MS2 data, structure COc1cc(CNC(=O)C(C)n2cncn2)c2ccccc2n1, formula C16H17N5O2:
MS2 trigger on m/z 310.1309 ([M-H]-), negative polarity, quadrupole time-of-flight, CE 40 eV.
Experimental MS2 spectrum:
-----
pico m/z 68.027, int. 100
pico m/z 143.037, int. 37
pico m/z 158.061, int. 64
pico m/z 169.040, int. 7
pico m/z 197.037, int. 5
pico m/z 198.042, int. 5
pico m/z 211.049, int. 2
pico m/z 213.068, int. 3
-----
Collision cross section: 177.3
